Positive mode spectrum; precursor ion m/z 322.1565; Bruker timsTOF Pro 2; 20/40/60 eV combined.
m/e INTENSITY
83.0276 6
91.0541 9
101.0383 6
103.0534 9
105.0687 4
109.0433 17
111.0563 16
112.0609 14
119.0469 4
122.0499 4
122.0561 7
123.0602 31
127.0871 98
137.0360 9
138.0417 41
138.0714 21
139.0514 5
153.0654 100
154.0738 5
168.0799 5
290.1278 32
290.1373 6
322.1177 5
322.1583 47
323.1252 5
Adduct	[M+H]+
Formula	C16H20FN3O3
Smiles	COCc1ccc(CNC(=O)c2c(C)nn(C)c2OC)cc1F
